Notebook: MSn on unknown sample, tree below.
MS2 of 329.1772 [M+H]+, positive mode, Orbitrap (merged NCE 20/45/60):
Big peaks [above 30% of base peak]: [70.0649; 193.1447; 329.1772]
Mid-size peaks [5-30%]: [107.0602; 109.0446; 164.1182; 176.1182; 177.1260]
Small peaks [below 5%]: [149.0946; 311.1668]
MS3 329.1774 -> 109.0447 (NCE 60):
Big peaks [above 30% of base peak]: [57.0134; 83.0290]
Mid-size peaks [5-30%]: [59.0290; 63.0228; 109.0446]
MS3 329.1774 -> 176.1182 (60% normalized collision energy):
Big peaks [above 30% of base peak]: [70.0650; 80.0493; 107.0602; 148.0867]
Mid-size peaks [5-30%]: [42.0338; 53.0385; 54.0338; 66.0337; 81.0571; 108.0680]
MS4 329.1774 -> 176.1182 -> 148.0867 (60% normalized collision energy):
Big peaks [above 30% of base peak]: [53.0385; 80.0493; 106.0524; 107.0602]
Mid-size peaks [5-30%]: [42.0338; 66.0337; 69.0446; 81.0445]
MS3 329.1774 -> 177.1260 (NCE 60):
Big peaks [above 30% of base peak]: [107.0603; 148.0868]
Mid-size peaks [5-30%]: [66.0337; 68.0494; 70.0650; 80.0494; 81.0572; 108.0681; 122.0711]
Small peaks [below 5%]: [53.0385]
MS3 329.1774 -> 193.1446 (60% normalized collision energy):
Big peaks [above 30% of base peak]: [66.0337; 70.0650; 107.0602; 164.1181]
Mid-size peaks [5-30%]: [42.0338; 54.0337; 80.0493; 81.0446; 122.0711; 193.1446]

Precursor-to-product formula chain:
C18H22FN4O+ -(C11H16N4O)-> C7H6F+
C18H22FN4O+ -(C8H8FNO)-> C10H14N3+ -(C2H4)-> C8H10N3+
C18H22FN4O+ -(C8H7FNO)-> C10H15N3+
C18H22FN4O+ -(C8H5FO)-> C10H17N4+
Formula	C18H21FN4O
Smiles	Cc1cc(N2CCCC2)nc(CNC(=O)Cc2ccc(F)cc2)n1
